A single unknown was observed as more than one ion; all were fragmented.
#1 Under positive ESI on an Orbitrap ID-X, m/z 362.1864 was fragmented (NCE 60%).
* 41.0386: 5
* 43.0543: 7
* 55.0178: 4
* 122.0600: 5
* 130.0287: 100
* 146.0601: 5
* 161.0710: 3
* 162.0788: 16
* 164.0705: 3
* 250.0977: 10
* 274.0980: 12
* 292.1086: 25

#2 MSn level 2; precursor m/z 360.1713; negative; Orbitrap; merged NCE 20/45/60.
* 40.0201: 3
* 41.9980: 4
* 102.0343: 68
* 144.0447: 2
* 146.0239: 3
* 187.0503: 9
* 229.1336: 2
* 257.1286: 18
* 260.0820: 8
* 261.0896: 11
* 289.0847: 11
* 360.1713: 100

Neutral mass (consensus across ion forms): 361.1791 from 362.1864 as [M+H]+; 361.1786 from 360.1713 as [M-H]-
FORMULA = C22H23N3O2
FRAGMENTS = from the [M+H]+ precursor, 292.1086 C17H14N3O2+; 274.0980 C17H12N3O+; 250.0977 C15H12N3O+; 162.0788 C9H10N2O+; 130.0287 C8H4NO+
SMILES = CC(C)CCN1C(=O)CCc2cc(NC(=O)c3ccc(C#N)cc3)ccc21
